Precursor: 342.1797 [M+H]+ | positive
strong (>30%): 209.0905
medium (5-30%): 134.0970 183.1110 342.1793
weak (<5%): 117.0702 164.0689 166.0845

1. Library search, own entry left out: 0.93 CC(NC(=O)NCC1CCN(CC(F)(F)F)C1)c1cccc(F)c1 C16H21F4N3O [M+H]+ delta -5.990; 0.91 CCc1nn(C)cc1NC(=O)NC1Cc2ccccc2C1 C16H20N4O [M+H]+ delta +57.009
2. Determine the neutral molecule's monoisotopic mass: 341.1715
3. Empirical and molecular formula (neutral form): C17H22F3N3O
4. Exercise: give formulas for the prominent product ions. 209.0905 C8H12F3N2O+, 183.1110 C7H14F3N2+, 166.0845 C7H11F3N+, 134.0970 C9H12N+, 117.0702 C9H9+
5. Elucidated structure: O=C(NCC1CCN(CC(F)(F)F)C1)NC1Cc2ccccc2C1
6. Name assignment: 1-(2,3-dihydro-1H-inden-2-yl)-3-{[1-(2,2,2-trifluoroethyl)pyrrolidin-3-yl]methyl}urea
7. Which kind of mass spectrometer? Bruker timsTOF Pro 2
8. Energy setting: 20 eV
9. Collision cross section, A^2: 179.6
